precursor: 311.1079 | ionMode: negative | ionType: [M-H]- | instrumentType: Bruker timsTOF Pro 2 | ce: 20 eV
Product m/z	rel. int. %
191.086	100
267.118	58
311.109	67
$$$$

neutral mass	312.1144
formula	C14H20N2O4S
neutral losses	CO2 (carbon dioxide) to 267.118
smiles	CN1CCC(N(C)S(=O)(=O)c2cccc(C(=O)O)c2)CC1
